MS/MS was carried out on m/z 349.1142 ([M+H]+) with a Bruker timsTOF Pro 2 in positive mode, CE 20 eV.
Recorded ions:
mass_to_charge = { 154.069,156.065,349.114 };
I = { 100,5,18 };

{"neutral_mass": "348.1063", "formula": "C18H21ClN2OS", "groups": "amide; benzene ring; thiazole; aryl chloride", "smiles": "c1cc(Cl)cc(C2CC2C(=O)NC(C)c2csc(C(C)C)n2)c1"}
